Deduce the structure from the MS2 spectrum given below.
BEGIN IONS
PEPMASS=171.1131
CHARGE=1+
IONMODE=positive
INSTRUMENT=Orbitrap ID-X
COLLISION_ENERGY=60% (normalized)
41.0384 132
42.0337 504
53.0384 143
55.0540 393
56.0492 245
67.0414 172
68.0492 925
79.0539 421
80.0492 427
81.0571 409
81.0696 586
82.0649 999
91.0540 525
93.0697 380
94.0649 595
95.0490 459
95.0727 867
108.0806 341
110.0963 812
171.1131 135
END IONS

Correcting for [M+H]+, the parent compound comes out at 171.1131 - 1.0073 = 170.1058 Da.
With 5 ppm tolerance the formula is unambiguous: C8H14N2O2 (+1.7 ppm, RDBE 3).
Key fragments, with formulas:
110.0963 C7H12N+, loss of CH3NO2
95.0727 C6H9N+, loss of C2H6NO2
94.0649 C6H8N+, loss of C2H7NO2
91.0540 C7H7+, loss of CH8N2O2
82.0649 C5H8N+, loss of C3H7NO2
81.0696 C6H9+, loss of C2H6N2O2
68.0492 C4H6N+, loss of C4H9NO2
Structure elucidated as C1CC2CCN1CC2(N)C(=O)O; its formula is C8H14N2O2.
